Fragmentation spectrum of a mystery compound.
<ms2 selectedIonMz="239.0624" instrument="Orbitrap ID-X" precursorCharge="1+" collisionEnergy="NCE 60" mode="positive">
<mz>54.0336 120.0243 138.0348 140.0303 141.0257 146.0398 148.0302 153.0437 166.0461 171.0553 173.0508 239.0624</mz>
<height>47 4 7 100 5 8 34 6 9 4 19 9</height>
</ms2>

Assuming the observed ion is [M+H]+, M is 239.0624 - 1.0073 = 238.0551 Da.
The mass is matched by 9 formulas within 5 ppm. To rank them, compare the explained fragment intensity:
C11H8F2N2O2 -1.1 ppm, 84%
C14H7FN2O +3.7 ppm, 50%
C6H9ClF2N6 +2.5 ppm, 48%
Assigned: C11H8F2N2O2; ppm error -1.1; rings + double bonds 8.
Peak-by-peak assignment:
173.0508 C10H6FN2+, loss of CH3FO2
171.0553 C10H7N2O+, loss of CH2F2O
Confirmed: Cc1cn(-c2c(F)cccc2F)nc1C(=O)O (C11H8F2N2O2).
